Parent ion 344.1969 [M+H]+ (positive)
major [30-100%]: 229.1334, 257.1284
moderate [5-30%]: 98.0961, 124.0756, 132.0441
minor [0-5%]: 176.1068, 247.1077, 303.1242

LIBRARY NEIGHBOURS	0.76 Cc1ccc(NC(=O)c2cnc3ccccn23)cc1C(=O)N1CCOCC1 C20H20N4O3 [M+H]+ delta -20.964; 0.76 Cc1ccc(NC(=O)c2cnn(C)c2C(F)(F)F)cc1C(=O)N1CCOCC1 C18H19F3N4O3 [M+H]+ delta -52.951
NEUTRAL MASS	343.1896
CANDIDATE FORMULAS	C19H25N3O3 (+0.1 ppm), C16H29ClF3NO (+1.9 ppm), C16H32ClF2NS (-4.6 ppm), C17H30NO4P (-4.7 ppm); 19 CHNOPSFCl formulas within 5 ppm
FORMULA	C19H25N3O3
FRAGMENTS	257.1284 C15H17N2O2+, 229.1334 C14H17N2O+, 132.0441 C8H6NO+, 124.0756 C7H10NO+, 98.0961 C6H12N+
NEUTRAL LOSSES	C4H9NO (morpholine) to 257.1284
SMILES	O=C(C(NC(=O)N1CCCC2CC21)c1ccccc1)N1CCOCC1
INSTRUMENT	Orbitrap ID-X
COLLISION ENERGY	NCE 20
